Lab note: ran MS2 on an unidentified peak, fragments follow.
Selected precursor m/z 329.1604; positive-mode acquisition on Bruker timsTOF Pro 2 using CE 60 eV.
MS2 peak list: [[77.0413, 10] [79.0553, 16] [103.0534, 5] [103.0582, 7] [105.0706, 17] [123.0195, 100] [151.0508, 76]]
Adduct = [M+H]+
Formula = C17H20N4O3
Smiles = CC(c1ccccc1)N(CC(N)=O)C(=O)c1cnn2c1OCCC2
